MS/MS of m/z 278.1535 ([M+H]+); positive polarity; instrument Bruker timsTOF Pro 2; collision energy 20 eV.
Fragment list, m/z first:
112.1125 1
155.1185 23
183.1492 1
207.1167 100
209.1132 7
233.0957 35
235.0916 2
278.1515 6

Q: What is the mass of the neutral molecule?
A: 277.1460
Q: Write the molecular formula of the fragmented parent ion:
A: C11H24N3O3S+
Q: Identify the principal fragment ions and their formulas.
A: 233.0957 C9H17N2O3S+; 207.1167 C8H19N2O2S+; 155.1185 C8H15N2O+
Q: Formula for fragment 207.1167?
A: C8H19N2O2S+
Q: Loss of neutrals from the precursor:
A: C2H7N (dimethylamine or ethylamine) to 233.0957
Q: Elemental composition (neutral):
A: C11H23N3O3S
Q: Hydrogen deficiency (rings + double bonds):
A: 2
Q: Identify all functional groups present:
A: sulfonamide, urea, piperidine
Q: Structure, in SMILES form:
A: CCNC(=O)N1CCCCC1CCNS(C)(=O)=O
Q: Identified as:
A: N-ethyl-2-(2-methanesulfonamidoethyl)piperidine-1-carboxamide
